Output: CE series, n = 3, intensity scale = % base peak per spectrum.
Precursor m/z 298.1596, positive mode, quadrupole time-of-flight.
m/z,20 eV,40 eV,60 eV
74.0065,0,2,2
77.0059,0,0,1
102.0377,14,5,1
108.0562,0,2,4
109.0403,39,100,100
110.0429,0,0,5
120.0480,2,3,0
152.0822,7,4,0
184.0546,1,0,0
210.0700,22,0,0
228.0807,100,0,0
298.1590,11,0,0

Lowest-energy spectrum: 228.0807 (C9H14N3O2S+) on top. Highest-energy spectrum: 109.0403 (C5H5N2O+) on top.
Q: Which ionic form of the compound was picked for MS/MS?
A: [M+H]+
Q: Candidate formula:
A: C14H23N3O2S
Q: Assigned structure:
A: CCC(CC)n1nc(C)cc1C(=O)N1CC[S+]([O-])CC1
Q: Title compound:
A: 4-[3-methyl-1-(pentan-3-yl)-1H-pyrazole-5-carbonyl]-1lambda4-thiomorpholin-1-one
